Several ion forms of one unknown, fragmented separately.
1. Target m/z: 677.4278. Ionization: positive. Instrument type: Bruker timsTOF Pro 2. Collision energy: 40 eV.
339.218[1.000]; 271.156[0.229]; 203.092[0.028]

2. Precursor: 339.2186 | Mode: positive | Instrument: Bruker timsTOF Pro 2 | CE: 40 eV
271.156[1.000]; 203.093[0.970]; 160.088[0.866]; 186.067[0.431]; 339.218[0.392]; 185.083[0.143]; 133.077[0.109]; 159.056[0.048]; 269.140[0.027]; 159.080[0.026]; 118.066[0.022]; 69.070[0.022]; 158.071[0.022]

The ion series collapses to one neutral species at 338.2103 from 677.4278 as [2M+H]+, 338.2113 from 339.2186 as [M+H]+.
FORMULA: C20H26N4O
FRAGMENTS: from the [2M+H]+ precursor, 339.218 C20H27N4O+; 271.156 C15H19N4O+
SMILES: Cc1cc(C(=O)N(C2CCCC2)C2CCCC2)ccc1-n1cncn1
